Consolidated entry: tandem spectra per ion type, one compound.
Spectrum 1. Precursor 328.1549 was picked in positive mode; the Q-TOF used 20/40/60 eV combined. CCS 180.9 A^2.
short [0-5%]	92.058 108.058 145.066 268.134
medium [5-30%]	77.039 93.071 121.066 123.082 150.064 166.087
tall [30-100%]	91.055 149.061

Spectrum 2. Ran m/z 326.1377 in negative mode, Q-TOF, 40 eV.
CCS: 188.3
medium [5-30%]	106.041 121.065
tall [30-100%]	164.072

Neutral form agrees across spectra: 327.1476 from 328.1549 as [M+H]+; 327.1450 from 326.1377 as [M-H]-.
{"formula": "C19H21NO4", "fragments": "from the [M-H]- precursor, 164.072 C9H10NO2-; 121.065 C8H9O-; 106.041 C7H6O-", "smiles": "COc1cccc(C(=O)NC(CC(=O)O)c2cccc(C)c2)c1C"}
